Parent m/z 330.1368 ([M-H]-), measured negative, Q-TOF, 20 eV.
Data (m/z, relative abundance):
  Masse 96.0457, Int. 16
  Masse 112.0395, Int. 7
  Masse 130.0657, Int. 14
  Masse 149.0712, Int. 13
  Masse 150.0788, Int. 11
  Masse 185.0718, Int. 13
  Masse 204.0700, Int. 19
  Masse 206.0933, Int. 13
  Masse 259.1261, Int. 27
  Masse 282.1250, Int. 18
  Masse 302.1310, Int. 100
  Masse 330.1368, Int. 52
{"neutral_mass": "331.1445", "precursor_ion": "C16H17FN5O2-", "fragments": "302.1310 C16H17FN3O2-, 282.1250 C16H16N3O2-, 96.0457 C5H6NO-", "neutral_losses": "N2 (nitrogen) to 302.1310", "formula": "C16H18FN5O2", "rdbe": "10", "groups": "amide, lactam, benzene ring, aryl fluoride", "smiles": "Cc1c(NC(=O)C2(C)CNC(=O)C2)nnn1Cc1ccccc1F"}
